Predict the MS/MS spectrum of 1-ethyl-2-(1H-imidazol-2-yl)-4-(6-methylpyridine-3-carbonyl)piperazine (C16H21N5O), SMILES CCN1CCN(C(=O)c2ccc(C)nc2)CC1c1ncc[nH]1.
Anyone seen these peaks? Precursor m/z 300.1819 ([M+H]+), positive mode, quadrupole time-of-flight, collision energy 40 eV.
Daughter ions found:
**over 30%** 112.100	120.045
**5 to 30%** 69.045	92.050	97.076	147.056	161.072	175.087	232.144
**up to 5%** 84.081	111.092	203.105
Collision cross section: 170.6
